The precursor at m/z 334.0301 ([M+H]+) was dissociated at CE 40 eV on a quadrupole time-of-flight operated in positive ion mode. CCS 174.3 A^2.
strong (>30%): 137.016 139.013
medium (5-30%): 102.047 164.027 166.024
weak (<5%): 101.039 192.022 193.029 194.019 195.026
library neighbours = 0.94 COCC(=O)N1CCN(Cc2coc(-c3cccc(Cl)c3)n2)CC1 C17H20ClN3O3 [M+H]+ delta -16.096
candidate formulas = C16H12ClNO3S (+0.5 ppm), C14H5F6NO2 (+1.1 ppm), C9H12ClN7OS2 (-1.5 ppm), C10H7N9OS2 (+4.0 ppm), C16H9ClFNO4 (+7.2 ppm); 96 CHNOPSFCl formulas within 10 ppm
formula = C16H12ClNO3S
fragments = 164.027 C9H7ClN+
groups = sulfone, benzene ring, aryl chloride
smiles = O=S(=O)(Cc1coc(-c2cccc(Cl)c2)n1)c1ccccc1
name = 4-[(benzenesulfonyl)methyl]-2-(3-chlorophenyl)-1,3-oxazole
